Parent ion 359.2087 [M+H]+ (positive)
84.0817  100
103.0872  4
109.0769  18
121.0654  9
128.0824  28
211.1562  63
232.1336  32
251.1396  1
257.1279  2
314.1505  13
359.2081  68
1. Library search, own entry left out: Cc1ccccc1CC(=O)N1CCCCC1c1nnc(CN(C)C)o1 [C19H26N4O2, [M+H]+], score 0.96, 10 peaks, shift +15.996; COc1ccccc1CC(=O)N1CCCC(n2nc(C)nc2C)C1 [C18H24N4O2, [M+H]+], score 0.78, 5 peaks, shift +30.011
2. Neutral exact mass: 358.2005
3. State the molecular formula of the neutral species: C19H26N4O3
4. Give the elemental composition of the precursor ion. C19H27N4O3+
5. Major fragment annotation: 314.1505 C17H20N3O3+, 232.1336 C14H18NO2+, 211.1562 C10H19N4O+, 128.0824 C5H10N3O+, 121.0654 C8H9O+, 109.0769 C6H9N2+, 84.0817 C5H10N+
6. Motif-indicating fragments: 121.0654 = methoxybenzyl, 84.0817 = tetrahydropyridinium (piperidine type)
7. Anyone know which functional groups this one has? amide; methoxy; tertiary amine; benzene ring; piperidine
8. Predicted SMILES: COc1ccc(CC(=O)N2CCCCC2c2nnc(CN(C)C)o2)cc1
9. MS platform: Bruker timsTOF Pro 2
10. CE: 20 eV
11. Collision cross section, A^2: 179.8
